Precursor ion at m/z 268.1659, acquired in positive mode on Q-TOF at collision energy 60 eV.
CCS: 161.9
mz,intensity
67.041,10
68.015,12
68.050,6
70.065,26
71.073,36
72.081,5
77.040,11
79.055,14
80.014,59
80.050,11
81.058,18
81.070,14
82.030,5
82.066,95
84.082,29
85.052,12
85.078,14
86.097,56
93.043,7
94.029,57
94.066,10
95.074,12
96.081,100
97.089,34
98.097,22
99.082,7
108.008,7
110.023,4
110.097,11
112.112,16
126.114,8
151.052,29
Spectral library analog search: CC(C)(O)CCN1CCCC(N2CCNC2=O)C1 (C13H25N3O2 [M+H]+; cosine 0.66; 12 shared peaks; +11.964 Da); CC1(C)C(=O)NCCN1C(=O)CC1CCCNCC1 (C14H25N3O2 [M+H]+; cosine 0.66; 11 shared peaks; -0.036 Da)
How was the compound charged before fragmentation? [M+H]+
Which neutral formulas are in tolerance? C13H21N3O3 (+1.2 ppm), C11H26NO4P (-4.9 ppm), C12H26ClNO3 (-5.6 ppm), C13H24ClF2N (+7.8 ppm); 10 CHNOPSFCl formulas within 10 ppm
Identify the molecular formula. C13H21N3O3
Precursor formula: C13H22N3O3+
Can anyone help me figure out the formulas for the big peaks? 96.081 C6H10N+; 82.066 C5H8N+; 80.014 C4H2NO+
Anyone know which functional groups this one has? ester, methoxy, tertiary amine, piperazine
Which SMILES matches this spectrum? COC(=O)c1cnoc1CN1CCN(C)CC1(C)C
Record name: methyl 5-[(2,2,4-trimethylpiperazin-1-yl)methyl]-1,2-oxazole-4-carboxylate
